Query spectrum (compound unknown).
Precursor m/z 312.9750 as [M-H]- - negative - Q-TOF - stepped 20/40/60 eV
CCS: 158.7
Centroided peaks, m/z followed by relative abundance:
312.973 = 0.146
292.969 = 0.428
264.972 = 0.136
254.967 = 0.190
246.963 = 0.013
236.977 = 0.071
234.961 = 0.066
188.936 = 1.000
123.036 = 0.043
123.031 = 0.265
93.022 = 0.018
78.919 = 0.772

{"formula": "C10H8BrFN4O2", "smiles": "O=C(COc1ccc(Br)cc1F)Nc1nnc[nH]1", "name": "2-(4-bromo-2-fluorophenoxy)-N-(4H-1,2,4-triazol-3-yl)acetamide"}
